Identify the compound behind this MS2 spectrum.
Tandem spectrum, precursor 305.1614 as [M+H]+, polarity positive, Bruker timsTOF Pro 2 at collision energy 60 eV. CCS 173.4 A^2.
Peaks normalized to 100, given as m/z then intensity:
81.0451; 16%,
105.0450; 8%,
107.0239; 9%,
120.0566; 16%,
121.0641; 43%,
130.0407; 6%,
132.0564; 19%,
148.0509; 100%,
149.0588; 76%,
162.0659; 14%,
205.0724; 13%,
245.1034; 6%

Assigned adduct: [M+H]+. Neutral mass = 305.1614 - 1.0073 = 304.1541 Da.
21 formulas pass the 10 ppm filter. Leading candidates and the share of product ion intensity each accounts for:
C15H20N4O3 +1.9 ppm, 100%
C13H25N2O4P -3.5 ppm, 72%
C13H17FN8 -6.2 ppm, 94%
C15H20F4N2 -7.0 ppm, 68%
m/z 205.0724: C9H9N4O2+ (C15H20N4O3); unassigned (C13H17FN8).
The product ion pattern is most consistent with C15H20N4O3 (mass error +1.9 ppm, RDBE 8).
Product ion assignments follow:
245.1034 C12H13N4O2+, loss of C3H8O
205.0724 C9H9N4O2+, loss of C6H12O
148.0509 C7H6N3O+, loss of C8H15NO2
132.0564 C7H6N3+, loss of C8H15NO3
130.0407 C7H4N3+, loss of C8H17NO3
121.0641 C8H9O+, loss of C7H12N4O2
120.0566 C6H6N3+, loss of C9H15NO3
Assigned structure CCC1C(CO)CCN1C(=O)c1cc(=O)[nH]c2ncn(C)c12; molecular formula C15H20N4O3.
